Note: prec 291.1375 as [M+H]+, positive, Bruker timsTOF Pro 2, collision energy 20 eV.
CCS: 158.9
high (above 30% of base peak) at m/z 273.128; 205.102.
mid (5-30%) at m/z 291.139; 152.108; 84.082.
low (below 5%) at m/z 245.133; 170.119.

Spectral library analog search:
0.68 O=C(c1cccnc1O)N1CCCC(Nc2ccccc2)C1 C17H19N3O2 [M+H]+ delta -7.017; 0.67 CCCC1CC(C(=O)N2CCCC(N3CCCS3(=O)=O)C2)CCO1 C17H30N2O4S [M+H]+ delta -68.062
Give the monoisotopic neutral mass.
290.1300
Elemental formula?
C12H22N2O4S
PRECURSOR_FORMULA:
C12H23N2O4S+
What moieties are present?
amide, alcohol, sulfonamide, piperidine
Structure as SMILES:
N1(C(=O)C(C)(C)O)CCCC(N2CCCS2(=O)=O)C1
